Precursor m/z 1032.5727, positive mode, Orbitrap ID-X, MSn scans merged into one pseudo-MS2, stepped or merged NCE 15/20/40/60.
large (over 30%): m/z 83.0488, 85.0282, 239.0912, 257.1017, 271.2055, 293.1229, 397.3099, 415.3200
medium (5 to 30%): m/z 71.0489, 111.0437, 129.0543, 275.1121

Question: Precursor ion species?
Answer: [M+NH4]+
Question: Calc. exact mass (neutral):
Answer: 1014.5399
Question: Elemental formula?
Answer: C51H82O20
Question: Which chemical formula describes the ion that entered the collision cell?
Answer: C51H86NO20+
Question: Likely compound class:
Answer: Lipids and lipid-like molecules / Steroids and steroid derivatives
Question: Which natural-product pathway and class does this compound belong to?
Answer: Terpenoids; Steroids
Question: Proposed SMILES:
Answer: CC1CCC2(OC1)OC1CC3C4CC=C5CC(OC6OC(CO)C(OC7OC(C)C(OC8OC(C)C(O)C(O)C8O)C(O)C7O)C(O)C6OC6OC(C)C(O)C(O)C6O)CCC5(C)C4CCC3(C)C1C2C
Question: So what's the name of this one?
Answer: Formosanin C
Question: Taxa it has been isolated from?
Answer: Paris polyphylla, Trachycarpus wagnerianus, Trachycarpus fortunei and 2 more
